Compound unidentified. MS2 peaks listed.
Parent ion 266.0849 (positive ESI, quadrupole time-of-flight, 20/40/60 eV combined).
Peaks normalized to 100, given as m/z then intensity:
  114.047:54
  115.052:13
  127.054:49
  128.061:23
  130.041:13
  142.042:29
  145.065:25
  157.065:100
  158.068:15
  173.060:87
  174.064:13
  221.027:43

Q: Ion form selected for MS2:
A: [M+H]+
Q: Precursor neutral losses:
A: C2H7N (dimethylamine or ethylamine) to 221.027
Q: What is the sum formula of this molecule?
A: C13H15NO3S
Q: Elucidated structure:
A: COc1ccc(S(=O)(=O)N(C)C)c2ccccc12
Q: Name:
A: 4-methoxy-N,N-dimethylnaphthalene-1-sulfonamide
